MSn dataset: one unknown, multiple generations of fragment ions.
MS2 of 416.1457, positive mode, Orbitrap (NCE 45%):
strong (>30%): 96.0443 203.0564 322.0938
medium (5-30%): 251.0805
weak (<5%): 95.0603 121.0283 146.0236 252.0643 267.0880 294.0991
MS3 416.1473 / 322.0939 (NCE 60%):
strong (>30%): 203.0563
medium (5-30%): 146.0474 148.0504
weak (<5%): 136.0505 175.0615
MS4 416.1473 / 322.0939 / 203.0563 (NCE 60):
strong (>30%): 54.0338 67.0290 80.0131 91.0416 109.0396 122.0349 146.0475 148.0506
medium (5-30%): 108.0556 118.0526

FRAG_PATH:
C21H18N7O3+, minus C5H6N2 gives C16H12N5O3+, minus C7H5NO gives C9H7N4O2+
- What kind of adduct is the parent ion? [M+H]+
- Identify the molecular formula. C21H17N7O3
- What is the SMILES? Cc1c(C(=O)Nc2cccc(C(=O)Nc3ccncc3)c2)cnn1-c1ccc(=O)[nH]n1
